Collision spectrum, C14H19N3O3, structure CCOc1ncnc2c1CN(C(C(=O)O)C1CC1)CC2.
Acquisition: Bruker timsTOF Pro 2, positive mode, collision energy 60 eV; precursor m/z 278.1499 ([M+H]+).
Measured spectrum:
68.050=33.0
79.018=4.6
80.050=5.6
81.034=3.3
82.065=3.6
95.061=15.3
96.045=56.6
123.056=100.0
125.072=2.6
151.089=2.6
Collision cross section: 164.8
